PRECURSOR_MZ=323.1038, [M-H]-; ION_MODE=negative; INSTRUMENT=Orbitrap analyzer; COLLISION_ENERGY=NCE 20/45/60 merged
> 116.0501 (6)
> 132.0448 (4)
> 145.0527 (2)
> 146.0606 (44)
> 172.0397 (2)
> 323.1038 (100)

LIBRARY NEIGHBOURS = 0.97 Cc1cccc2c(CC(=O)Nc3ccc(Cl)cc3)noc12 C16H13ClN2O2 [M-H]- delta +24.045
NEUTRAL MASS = 324.1110
FORMULA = C18H16N2O4
FRAGMENTS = 146.0606 C9H8NO-; 132.0448 C8H6NO-; 116.0501 C8H6N-
GROUPS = ester, amide, methoxy, benzene ring
SMILES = COC(=O)c1cccc(NC(=O)Cc2noc3ccc(C)cc23)c1
